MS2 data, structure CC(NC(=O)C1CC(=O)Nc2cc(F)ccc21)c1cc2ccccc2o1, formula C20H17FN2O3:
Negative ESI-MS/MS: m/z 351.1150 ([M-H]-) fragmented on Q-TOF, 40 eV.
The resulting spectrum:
{190.0305(0.03) = C10H5FNO2-|164.0519(1.00) = C9H7FNO-|162.0360(0.39) = C9H5FNO-|160.0765(0.04) = C10H10NO-|149.0277(0.03)|146.0415(0.29) = C9H5FN-|136.0559(0.05) = C8H7FN-|134.0411(0.15) = C8H5FN-|117.0348(0.09) = C8H5O-}
